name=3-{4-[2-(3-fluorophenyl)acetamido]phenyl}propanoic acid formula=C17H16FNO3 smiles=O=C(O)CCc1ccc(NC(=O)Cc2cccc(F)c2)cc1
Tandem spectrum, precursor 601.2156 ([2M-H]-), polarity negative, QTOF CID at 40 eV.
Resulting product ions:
109.0456;4 <C7H6F->
135.0251;12 <C8H4FO->
164.0713;16 <C9H10NO2->
190.0506;23 <C10H8NO3->
300.1037;100 <C17H15FNO3->
